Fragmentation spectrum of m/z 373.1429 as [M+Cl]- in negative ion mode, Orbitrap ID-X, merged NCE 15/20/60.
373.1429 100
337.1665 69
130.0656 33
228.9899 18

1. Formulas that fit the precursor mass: C16H26ClF3N2 (-0.5 ppm), C15H27FO7 (-1.7 ppm), C19H22N4O2 (-2.3 ppm), C11H24ClFN8O (-3.1 ppm), C13H27ClN4O4 (+4.2 ppm); 20 CHNOPSFCl formulas within 5 ppm
2. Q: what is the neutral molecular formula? C19H22N4O2
3. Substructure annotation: amide; alcohol; benzene ring; indole; pyrazole
4. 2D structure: Cc1ccc2[nH]c(C(=O)NC3CCCc4c3cnn4CCO)cc2c1
